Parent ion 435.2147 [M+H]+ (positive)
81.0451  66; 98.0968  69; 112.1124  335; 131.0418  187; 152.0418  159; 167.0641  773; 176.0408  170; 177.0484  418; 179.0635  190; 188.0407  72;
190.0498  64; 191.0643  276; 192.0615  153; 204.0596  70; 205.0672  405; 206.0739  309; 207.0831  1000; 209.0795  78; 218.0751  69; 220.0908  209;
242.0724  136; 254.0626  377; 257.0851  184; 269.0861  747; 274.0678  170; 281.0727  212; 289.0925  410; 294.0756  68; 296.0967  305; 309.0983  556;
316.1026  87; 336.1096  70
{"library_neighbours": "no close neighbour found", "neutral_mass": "434.2064", "candidate_formulas": "C28H31FOS (-1.2 ppm), C21H28F2N6S (+2.3 ppm), C15H30N8O5S (+3.3 ppm), C18H34F3O6P (+6.7 ppm), C19H30N8S2 (+9.1 ppm); 153 CHNOPSFCl formulas within 10 ppm", "formula": "C21H28F2N6S", "smiles": "Cc1sc2nc(CN3CCC(C)CC3)nc(N(C)Cc3nccn3C(F)F)c2c1C", "instrument": "Bruker timsTOF Pro 2", "collision_energy": "60 eV", "ccs": "197.4"}
